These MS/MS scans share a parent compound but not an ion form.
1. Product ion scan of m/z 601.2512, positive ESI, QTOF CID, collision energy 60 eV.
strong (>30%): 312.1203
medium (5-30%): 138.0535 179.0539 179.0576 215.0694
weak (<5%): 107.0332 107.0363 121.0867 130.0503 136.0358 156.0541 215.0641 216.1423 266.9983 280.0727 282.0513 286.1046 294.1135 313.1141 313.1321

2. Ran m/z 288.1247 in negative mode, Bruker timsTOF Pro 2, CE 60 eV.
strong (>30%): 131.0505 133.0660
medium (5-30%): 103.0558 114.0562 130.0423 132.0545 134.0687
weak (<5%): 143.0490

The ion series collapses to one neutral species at 289.1310 from 601.2512 as [2M+Na]+, 289.1320 from 288.1247 as [M-H]-.
Molecular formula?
C16H19NO4
Major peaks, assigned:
from the [M-H]- precursor, 133.0660 C9H9O-; 131.0505 C9H7O-; 130.0423 C9H6O-; 114.0562 C5H8NO2-; 103.0558 C8H7-
Proposed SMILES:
O=C(O)C1CCCN1C(=O)COc1ccc2c(c1)CCC2
Common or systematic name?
1-[2-(2,3-dihydro-1H-inden-5-yloxy)acetyl]pyrrolidine-2-carboxylic acid
